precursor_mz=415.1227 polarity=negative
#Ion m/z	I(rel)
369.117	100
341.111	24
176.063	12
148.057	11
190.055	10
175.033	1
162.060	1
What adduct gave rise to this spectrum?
[M+HCOO]-
Formula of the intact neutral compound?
C19H16F2N4O2
In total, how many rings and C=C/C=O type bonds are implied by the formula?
13
Connectivity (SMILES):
Cc1cc(F)ccc1-n1cc(C(=O)NC2CCOc3ccc(F)cc32)nn1
Which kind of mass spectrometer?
Bruker timsTOF Pro 2
CE:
20 eV
Collision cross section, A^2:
196.8
